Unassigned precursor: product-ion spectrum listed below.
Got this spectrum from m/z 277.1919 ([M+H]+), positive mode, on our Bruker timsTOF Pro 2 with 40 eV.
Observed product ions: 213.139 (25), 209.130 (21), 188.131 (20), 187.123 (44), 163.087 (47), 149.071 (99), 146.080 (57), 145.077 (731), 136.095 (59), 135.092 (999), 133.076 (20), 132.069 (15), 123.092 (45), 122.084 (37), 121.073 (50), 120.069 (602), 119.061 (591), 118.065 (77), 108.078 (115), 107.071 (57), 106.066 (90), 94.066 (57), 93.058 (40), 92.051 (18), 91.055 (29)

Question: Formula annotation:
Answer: C16H24N2O2
Question: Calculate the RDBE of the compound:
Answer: 6
Question: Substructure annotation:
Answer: amide, aniline nitrogen, benzene ring
Question: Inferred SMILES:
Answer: c1cccc(NC(=O)COCC)c1N(C)C1CCCC1
Question: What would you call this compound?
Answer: N-{2-[cyclopentyl(methyl)amino]phenyl}-2-ethoxyacetamide
